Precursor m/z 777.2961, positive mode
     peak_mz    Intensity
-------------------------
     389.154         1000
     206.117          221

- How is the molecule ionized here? [2M+H]+
- neutral_monoisotopic_mass: 388.1457
- What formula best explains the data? C20H24N2O4S
- Assign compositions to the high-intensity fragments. 206.117 C12H16NO2+
- Top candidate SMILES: CCC(NC(=O)c1cc2c(s1)CCOC2)c1ccccc1OCC(=O)NC
- Which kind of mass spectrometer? Bruker timsTOF Pro 2
- Energy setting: 20 eV
- CCS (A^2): 285.2
